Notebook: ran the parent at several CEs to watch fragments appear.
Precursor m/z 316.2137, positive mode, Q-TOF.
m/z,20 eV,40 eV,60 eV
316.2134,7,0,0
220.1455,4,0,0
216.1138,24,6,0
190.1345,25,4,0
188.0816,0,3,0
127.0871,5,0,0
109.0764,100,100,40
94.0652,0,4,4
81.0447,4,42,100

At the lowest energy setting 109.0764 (C6H9N2+) is the base peak; at the highest, 81.0447 (C4H5N2+) is.
Question: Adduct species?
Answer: [M+H]+
Question: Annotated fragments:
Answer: 216.1138 C12H14N3O+; 190.1345 C11H16N3+; 109.0764 C6H9N2+; 81.0447 C4H5N2+
Question: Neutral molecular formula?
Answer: C17H25N5O
Question: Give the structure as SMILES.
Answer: c1ccn(C)c1C(=O)N1CCCN(Cc2cnn(CC)c2)CC1
